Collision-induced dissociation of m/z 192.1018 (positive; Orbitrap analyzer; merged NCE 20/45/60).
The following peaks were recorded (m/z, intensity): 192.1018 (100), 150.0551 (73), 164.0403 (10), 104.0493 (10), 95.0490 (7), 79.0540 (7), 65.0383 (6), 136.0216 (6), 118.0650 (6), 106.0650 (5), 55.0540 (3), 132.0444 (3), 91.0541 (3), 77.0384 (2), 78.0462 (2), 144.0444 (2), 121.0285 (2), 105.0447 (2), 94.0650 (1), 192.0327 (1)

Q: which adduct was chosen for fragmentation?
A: [M+H]+
Q: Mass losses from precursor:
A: C3H6O2 (C3H6O2 (methyl acetate or propionic acid)) to 118.0650; C4H8O2 (C4H8O2) to 104.0493
Q: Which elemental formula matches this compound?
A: C11H13NO2
Q: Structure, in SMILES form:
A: c1(N2CCCC2)cccc(C(=O)O)c1
